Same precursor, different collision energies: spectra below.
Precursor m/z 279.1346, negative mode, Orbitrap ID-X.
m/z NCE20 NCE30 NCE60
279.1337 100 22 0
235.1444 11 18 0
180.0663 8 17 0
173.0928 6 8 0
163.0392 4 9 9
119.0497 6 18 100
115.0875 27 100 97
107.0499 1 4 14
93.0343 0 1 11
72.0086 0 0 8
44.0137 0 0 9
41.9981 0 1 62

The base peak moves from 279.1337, C14H19N2O4-, at the lowest energy to 119.0497, C8H7O-, at the highest.
ADDUCT	[M-H]-
FORMULA	C14H20N2O4
CLASS	Carboxylic acids and derivatives / Amino acids, peptides, and analogues
SMILES	CC(C)C(N)C(=O)NC(Cc1ccc(O)cc1)C(=O)O
NAME	Val-Tyr
